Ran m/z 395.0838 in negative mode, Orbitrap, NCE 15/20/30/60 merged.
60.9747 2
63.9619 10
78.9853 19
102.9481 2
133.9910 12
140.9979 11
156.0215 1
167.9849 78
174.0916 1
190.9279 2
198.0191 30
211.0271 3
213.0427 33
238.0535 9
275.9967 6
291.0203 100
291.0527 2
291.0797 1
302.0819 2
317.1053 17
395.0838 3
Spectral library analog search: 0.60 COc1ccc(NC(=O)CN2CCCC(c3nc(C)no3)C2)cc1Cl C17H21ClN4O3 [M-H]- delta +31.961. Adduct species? [M-H]-. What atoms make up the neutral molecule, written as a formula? C18H21ClN2O4S. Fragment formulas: 317.1053 C17H18ClN2O2-; 291.0203 C10H12ClN2O4S-; 213.0427 C9H10ClN2O2-; 167.9849 C7H3ClNO2-; 78.9853 CH3O2S-. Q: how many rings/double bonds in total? 9. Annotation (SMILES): COc1ccc(NC(=O)CN(CCc2ccccc2)S(C)(=O)=O)cc1Cl.
